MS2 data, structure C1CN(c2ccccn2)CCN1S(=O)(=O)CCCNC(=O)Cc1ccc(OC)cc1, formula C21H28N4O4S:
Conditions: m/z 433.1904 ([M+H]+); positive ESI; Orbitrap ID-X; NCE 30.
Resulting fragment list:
95.0602 [8] / 121.0646 [90] / 150.0912 [7] / 164.1181 [100] / 206.1176 [71] / 270.0796 [43] / 285.1382 [16] / 433.1905 [42]
